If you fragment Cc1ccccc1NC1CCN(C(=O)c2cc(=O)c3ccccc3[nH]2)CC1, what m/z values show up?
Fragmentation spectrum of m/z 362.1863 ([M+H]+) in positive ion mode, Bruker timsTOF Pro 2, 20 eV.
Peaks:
84.0818  3 = C5H10N+ / 144.0450  4 = C9H6NO+ / 201.0667  3 = C11H9N2O2+ / 255.1136  72 = C15H15N2O2+ / 279.1135  41 / 362.1873  100 = C22H24N3O2+
